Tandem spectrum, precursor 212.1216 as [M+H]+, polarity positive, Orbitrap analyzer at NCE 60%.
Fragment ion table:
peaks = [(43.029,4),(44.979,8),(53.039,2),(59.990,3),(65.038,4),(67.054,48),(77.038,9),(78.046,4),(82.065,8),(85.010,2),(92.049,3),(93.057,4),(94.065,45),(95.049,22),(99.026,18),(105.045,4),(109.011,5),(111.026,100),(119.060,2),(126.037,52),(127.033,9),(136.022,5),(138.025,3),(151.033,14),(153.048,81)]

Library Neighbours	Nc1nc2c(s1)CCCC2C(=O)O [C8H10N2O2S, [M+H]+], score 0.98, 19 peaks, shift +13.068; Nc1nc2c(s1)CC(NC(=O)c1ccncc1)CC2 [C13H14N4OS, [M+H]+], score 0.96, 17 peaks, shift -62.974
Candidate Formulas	C10H17N3S (0.0 ppm), C9H19ClFNO (+1.9 ppm), C8H19FNO2P (+2.7 ppm)
Formula	C10H17N3S
Fragments	153.048 C7H9N2S+, 151.033 C7H7N2S+, 127.033 C5H7N2S+, 126.037 C6H8NS+, 67.054 C5H7+
Class	Amines
Smiles	CCCNC1CCc2nc(N)sc2C1
